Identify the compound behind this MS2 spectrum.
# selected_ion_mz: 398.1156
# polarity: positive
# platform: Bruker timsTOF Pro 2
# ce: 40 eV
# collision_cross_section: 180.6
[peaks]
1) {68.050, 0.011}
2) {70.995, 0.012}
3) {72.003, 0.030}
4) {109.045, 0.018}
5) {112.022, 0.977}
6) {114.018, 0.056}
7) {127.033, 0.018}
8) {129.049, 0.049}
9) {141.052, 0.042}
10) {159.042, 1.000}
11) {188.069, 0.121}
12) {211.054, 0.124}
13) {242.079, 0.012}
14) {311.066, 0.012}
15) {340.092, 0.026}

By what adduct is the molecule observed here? [M+H]+. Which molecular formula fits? C18H18F3N3O2S. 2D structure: Cc1csc(CNC(=O)C2CC(=O)N(Cc3cccc(C(F)(F)F)c3)C2)n1.
